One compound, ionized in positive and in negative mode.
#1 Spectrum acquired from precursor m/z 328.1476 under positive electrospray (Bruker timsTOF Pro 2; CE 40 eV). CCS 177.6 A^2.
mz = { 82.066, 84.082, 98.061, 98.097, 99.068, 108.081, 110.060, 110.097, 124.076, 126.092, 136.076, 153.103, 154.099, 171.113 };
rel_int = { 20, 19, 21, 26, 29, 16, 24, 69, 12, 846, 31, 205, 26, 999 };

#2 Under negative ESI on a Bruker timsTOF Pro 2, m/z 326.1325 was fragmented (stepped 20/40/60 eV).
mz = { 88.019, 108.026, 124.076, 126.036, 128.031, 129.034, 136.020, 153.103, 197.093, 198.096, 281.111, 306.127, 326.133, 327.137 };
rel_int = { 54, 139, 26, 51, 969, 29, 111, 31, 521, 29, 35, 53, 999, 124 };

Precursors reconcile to 327.1403 from 328.1476 as [M+H]+; 327.1398 from 326.1325 as [M-H]-.
Which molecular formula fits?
C15H19F2N3O3
Product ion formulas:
from the [M-H]- precursor, 306.127 C15H17FN3O3-; 197.093 C9H13N2O3-; 136.020 C7H3FNO-; 128.031 C6H4F2N-; 88.019 C6H2N-
Structure, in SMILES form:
CC(C(=O)Nc1cc(F)ccc1F)N1CCCC(O)(C(N)=O)C1
